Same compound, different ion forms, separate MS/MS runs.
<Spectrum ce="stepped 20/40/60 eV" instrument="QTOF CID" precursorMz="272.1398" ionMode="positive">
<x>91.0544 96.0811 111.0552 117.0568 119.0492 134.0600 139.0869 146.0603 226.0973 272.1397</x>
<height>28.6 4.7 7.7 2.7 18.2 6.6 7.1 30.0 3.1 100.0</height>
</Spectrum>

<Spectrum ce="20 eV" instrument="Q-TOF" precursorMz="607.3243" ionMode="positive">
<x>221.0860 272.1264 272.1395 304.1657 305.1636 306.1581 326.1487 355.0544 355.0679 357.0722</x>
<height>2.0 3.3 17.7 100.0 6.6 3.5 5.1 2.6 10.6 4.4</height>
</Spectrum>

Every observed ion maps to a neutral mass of 303.1587 from 272.1398 as [M+H-CH3OH]+, 303.1585 from 607.3243 as [2M+H]+.
Question: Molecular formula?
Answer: C16H21N3O3
Question: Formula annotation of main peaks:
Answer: from the [M+H-CH3OH]+ precursor, 146.0603 C9H8NO+, 139.0869 C7H11N2O+, 119.0492 C8H7O+, 111.0552 C5H7N2O+, 91.0544 C7H7+
Question: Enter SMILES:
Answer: COCc1ccccc1C(=O)N1CCC2C(C1)NC(=O)N2C
